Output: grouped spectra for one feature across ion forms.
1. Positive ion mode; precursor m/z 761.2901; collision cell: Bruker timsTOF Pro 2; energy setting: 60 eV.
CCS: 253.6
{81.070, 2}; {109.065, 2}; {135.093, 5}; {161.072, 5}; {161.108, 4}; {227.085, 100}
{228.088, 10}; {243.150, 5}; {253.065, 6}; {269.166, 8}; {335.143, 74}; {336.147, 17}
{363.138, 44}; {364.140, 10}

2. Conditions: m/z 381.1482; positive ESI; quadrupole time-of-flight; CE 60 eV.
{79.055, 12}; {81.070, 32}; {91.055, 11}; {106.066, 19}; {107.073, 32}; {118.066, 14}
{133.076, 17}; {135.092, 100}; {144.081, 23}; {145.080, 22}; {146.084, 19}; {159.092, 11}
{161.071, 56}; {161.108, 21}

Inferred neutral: 380.1414 from 761.2901 as [2M+H]+, 380.1409 from 381.1482 as [M+H]+
{"formula": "C18H24N2O5S", "fragments": "from the [M+H]+ precursor, 161.071 C9H9N2O+, 144.081 C10H10N+, 135.092 C8H11N2+, 107.073 C7H9N+, 81.070 C6H9+", "smiles": "Cc1ccc(NC(=O)C2CCCC(C(=O)O)C2)cc1N1CCCS1(=O)=O", "name": "3-{[3-(1,1-dioxo-1lambda6,2-thiazolidin-2-yl)-4-methylphenyl]carbamoyl}cyclohexane-1-carboxylic acid"}
